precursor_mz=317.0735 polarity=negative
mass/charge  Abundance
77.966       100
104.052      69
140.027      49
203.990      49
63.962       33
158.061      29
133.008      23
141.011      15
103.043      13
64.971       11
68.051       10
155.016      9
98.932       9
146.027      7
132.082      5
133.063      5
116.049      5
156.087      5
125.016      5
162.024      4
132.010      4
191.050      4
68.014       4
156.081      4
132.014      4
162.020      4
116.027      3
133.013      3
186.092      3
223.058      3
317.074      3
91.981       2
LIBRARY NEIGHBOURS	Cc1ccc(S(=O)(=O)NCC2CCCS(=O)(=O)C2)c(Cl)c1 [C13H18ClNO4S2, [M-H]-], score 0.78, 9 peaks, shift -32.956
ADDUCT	[M-H]-
FORMULA	C13H19ClN2O3S
FRAGMENTS	191.050 C6H11N2O3S-, 162.024 C5H8NO3S-, 133.008 C3H5N2O2S-, 125.016 C7H6Cl-, 77.966 NO2S-, 68.051 C4H6N-, 64.971 HO2S-, 63.962 O2S-
GROUPS	primary amine, sulfonamide, benzene ring, aryl chloride
SMILES	Cc1ccc(Cl)c(S(=O)(=O)NC2(CN)CCOCC2)c1
INSTRUMENT	Bruker timsTOF Pro 2
COLLISION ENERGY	60 eV
CCS	167.9
